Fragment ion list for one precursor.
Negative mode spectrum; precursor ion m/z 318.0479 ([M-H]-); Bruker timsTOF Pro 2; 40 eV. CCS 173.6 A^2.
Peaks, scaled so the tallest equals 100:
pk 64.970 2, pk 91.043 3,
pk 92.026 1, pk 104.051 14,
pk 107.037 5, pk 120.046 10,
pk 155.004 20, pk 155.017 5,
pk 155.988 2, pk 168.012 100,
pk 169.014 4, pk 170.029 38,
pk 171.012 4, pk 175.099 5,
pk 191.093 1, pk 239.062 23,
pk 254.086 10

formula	C12H17NO5S2
name	4-methanesulfonyl-N-[(oxolan-2-yl)methyl]benzene-1-sulfonamide
smiles	CS(=O)(=O)c1ccc(S(=O)(=O)NCC2CCCO2)cc1
